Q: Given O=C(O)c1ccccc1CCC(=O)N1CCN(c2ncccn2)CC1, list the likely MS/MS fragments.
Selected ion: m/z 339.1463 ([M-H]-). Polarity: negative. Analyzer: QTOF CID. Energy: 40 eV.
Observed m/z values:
93.046 36 C5H5N2-
94.041 510 C4H4N3-
103.055 356 C8H7-
108.057 373 C5H6N3-
120.057 129 C6H6N3-
131.051 399 C9H7O-
134.073 82 C7H8N3-
161.083 27 C8H9N4-
163.099 999 C8H11N4-
174.093 77 C11H12NO-
CCS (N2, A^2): 186.0
